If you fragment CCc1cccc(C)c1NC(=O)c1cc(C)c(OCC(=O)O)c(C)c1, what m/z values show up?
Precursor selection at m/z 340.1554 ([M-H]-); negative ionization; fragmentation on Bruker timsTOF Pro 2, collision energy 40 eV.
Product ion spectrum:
mz <- c(121.066, 134.099, 282.150)
intensity <- c(1000, 302, 214)
label <- c("C8H9O-", "C9H12N-", "C18H20NO2-")
